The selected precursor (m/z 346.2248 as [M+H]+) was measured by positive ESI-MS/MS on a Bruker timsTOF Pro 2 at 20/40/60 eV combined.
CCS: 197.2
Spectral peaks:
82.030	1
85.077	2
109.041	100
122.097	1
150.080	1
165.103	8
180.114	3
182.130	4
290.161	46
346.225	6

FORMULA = C18H27N5O2
SMILES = Cc1nn(C(C)(C)C)cc1C(=O)NC(c1nc(C2CC2)no1)C(C)C
